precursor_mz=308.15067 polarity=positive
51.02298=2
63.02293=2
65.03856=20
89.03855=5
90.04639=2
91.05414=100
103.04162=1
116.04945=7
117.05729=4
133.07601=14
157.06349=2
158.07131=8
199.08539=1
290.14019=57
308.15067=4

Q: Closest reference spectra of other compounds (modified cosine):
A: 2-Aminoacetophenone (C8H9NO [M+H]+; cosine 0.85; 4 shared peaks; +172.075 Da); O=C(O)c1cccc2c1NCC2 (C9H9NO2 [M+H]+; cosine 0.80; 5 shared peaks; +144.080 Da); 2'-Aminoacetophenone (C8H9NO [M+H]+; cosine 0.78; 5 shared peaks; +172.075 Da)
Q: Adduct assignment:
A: [M+H]+
Q: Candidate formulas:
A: C17H17N5O (+0.3 ppm), C9H18F5N5O (+0.8 ppm), C14H18FN5O2 (-3.4 ppm), C12H17F4N5 (+4.5 ppm), C16H21NO5 (+4.6 ppm); 11 CHNOPSFCl formulas within 5 ppm
Q: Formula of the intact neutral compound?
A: C17H17N5O
Q: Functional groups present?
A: alcohol, benzene ring
Q: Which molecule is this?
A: Ogerin
Q: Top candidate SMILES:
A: c1ccc(-c2nc(N)nc(NCc3ccccc3)n2)c(CO)c1
Q: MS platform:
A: Orbitrap ID-X, MSn scans merged into one pseudo-MS2
Q: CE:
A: merged NCE 20/30/40/60
